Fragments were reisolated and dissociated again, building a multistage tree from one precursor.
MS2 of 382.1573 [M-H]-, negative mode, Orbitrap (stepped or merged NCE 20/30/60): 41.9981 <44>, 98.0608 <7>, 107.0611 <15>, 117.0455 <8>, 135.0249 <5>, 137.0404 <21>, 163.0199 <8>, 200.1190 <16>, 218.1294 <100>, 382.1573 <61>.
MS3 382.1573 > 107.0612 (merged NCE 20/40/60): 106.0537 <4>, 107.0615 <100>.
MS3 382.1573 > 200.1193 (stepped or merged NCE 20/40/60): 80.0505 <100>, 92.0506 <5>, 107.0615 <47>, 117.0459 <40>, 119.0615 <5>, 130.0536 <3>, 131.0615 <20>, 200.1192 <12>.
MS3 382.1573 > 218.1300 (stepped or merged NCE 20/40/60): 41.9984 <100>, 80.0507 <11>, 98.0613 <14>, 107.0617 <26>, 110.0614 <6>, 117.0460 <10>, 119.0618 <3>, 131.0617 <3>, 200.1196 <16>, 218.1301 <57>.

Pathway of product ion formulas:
C21H21FN3O3- -(C15H14FNO3)-> C6H7N2-
C21H21FN3O3- -(C9H7FO3)-> C12H14N3-
C21H21FN3O3- -(C9H5FO2)-> C12H16N3O-
{"formula": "C21H22FN3O3", "smiles": "N(C(=O)C1Cc2cc(F)ccc2O1)c1ccccc1N1CCC(C(N)=O)CC1"}
